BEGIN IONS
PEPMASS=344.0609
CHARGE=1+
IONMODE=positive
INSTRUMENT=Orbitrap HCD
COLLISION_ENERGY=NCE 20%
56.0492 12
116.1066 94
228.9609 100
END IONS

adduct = [M+H]+
neutral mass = 343.0532
formula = C13H18BrN3O3
fragments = 228.9609 C7H6BrN2O2+; 116.1066 C6H14NO+; 56.0492 C3H6N+
smiles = CC(C)OC1CN(C(=O)Nc2cn(C)cc(Br)c2=O)C1
